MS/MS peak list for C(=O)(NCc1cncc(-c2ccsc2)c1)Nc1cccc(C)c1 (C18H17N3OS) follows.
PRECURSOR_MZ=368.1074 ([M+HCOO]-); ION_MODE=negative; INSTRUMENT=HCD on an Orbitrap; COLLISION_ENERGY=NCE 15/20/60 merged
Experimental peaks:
44.9977 50
106.0656 76 C7H8N-
160.0218 4 C9H6NS-
187.0327 7 C10H7N2S-
215.0275 58 C11H7N2OS-
322.1011 100 C18H16N3OS-
368.1064 5
